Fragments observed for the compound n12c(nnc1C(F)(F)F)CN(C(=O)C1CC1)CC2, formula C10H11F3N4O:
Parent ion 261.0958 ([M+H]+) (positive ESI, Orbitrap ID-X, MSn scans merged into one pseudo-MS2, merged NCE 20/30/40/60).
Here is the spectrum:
41.0387: 0.14 [C3H5+]
55.0291: 0.06
56.0495: 0.07 [C3H6N+]
69.0335: 1.00 [C4H5O+]
138.0275: 0.03 [C3H3F3N3+]
168.0382: 0.07
193.0697: 0.21 [C6H8F3N4+]
261.0961: 0.96 [C10H12F3N4O+]
